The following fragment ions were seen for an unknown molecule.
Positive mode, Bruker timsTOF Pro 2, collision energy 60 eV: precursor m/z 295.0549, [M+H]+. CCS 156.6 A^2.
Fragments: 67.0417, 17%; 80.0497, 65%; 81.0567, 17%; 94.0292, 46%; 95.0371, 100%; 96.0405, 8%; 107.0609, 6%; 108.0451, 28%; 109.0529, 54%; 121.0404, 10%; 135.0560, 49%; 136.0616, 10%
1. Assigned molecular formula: C13H11FN2O3S
2. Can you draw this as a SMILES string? O=S(=O)(c1ccccc1F)N1CCOc2ncccc21
3. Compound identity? 1-(2-fluorobenzenesulfonyl)-1H,2H,3H-pyrido[2,3-b][1,4]oxazine
